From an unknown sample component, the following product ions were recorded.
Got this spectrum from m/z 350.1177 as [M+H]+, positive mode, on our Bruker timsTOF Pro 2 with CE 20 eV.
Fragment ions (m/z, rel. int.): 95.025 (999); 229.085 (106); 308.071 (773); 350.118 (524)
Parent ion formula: C16H20N3O4S+
List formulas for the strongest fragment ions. 308.071 C13H14N3O4S+; 95.025 C4H3N2O+
Composition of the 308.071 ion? C13H14N3O4S+
What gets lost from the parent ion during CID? C3H6 (propene) to 308.071
Molecular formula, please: C16H19N3O4S
SMILES: c1cc(C(=O)N2CCOc3ccc(S(C)(=O)=O)cc32)n(C(C)C)n1
